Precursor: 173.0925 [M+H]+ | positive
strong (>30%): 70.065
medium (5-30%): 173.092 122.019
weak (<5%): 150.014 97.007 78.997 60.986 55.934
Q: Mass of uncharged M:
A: 172.0848
Q: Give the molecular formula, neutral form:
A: C7H12N2O3
Q: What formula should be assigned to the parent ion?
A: C7H13N2O3+
Q: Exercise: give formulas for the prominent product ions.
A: 70.065 C4H8N+
Q: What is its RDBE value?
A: 3
Q: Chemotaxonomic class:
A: Carboxylic acids and derivatives / Amino acids, peptides, and analogues
Q: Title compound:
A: H-pro-gly-oh
Q: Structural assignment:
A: O=C(O)CNC(=O)C1CCCN1
Q: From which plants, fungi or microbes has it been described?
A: Homo sapiens
Q: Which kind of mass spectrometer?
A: Orbitrap ID-X, MSn scans merged into one pseudo-MS2
Q: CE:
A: stepped or merged NCE 20/30/40/60
